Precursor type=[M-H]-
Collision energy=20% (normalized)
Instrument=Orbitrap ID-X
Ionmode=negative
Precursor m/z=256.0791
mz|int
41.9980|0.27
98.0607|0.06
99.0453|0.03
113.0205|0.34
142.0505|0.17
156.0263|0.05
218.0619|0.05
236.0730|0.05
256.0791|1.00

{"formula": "C12H13F2NO3", "smiles": "O=C(O)CCCCNC(=O)c1cc(F)ccc1F"}
